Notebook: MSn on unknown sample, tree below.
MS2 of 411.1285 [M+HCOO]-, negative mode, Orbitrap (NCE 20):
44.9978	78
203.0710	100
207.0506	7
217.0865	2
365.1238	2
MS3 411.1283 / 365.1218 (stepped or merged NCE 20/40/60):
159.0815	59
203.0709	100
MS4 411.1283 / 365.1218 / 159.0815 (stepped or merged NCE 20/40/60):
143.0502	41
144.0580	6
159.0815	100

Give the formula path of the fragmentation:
C19H23O10-, minus CH2O2 gives C18H21O8-, minus C7H10O7 gives C11H11O-
Composition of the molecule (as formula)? C18H22O8. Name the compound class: Carbohydrates and carbohydrate conjugates. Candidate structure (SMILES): C=C(C)C1Cc2cc(C(=O)OC3OC(CO)C(O)C(O)C3O)ccc2O1.
